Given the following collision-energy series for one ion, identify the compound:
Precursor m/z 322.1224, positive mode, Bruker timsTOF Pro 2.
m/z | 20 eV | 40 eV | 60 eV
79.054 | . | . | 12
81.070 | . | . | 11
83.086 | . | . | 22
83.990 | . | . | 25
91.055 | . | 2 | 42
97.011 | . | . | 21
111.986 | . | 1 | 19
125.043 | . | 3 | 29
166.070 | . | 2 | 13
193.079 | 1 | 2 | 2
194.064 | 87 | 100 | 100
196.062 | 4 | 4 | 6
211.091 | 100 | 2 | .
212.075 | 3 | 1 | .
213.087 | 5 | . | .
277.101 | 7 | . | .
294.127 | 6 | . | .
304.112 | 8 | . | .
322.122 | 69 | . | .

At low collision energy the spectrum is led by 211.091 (C10H15N2OS+); at high energy, 194.064 (C10H12NOS+) takes over.
Adduct	[M+H]+
Formula	C15H19N3O3S
Smiles	O=C1CCC(NC(=O)c2csc(C3CCCCC3)n2)C(=O)N1
